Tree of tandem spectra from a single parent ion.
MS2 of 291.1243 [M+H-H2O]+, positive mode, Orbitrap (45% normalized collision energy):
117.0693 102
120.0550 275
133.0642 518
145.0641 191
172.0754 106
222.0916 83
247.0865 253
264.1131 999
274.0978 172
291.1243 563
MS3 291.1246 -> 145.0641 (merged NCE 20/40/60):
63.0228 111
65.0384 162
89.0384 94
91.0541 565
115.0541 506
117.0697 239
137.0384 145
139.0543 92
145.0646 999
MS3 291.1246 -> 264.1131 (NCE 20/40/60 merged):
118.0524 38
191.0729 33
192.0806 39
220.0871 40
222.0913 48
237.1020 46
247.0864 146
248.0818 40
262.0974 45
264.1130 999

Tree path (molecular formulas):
C17H15N4O+ -(C7H6N4)-> C10H9O+
C17H15N4O+ -(CHN)-> C16H14N3O+
Q: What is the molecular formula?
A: C17H16N4O2
Q: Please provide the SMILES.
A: OC(CNc1ncnc2ncccc12)c1ccc2c(c1)CCO2
